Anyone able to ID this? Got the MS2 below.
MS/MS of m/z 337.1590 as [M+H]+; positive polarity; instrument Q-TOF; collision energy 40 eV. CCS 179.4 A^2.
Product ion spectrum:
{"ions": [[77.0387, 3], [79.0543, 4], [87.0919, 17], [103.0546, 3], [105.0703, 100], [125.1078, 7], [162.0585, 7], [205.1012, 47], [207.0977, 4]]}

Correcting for [M+H]+, the parent compound comes out at 337.1590 - 1.0073 = 336.1517 Da.
Accurate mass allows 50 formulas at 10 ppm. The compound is C17H24N2O3S (+2.9 ppm, 7 rings plus double bonds).
Explained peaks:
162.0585 C6H12NO2S+, loss of C11H13NO
125.1078 C7H13N2+, loss of C10H12O3S
105.0703 C8H9+, loss of C9H16N2O3S
103.0546 C8H7+, loss of C9H18N2O3S
87.0919 C4H11N2+, loss of C13H14O3S
79.0543 C6H7+, loss of C11H18N2O3S
77.0387 C6H5+, loss of C11H20N2O3S; phenyl
Substructures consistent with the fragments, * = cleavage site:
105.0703 *Cc1ccccc1C
103.0546 *Cc1ccccc1C
87.0919 *N1CCN(*)CC1
79.0543 *c1ccccc1*
Verdict: Cc1ccccc1CC(=O)N1CCN(C2CCS(=O)(=O)C2)CC1 (formula C17H24N2O3S).
